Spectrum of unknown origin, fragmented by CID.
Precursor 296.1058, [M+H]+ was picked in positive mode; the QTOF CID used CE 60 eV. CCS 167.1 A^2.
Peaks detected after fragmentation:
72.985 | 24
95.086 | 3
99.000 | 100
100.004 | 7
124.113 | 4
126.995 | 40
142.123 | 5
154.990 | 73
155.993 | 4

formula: C15H18ClNO3
smiles: C1N(C(=O)c2ccc(Cl)cc2O)C2COCC2C1(C)C
